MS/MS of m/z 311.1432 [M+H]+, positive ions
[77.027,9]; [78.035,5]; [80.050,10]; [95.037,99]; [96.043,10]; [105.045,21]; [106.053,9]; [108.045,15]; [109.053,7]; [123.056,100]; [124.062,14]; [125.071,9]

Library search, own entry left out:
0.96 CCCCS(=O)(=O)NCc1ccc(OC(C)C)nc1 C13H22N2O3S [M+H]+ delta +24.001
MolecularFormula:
C15H22N2O3S
Write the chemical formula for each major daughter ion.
123.056 C6H7N2O+; 105.045 C6H5N2+; 95.037 C5H5NO+
Groups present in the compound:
sulfonamide, pyridine
Give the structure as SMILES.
CC1(S(=O)(=O)NCc2ccc(OC3CCCC3)nc2)CC1
MS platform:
Bruker timsTOF Pro 2
CE:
60 eV
CCS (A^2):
178.6
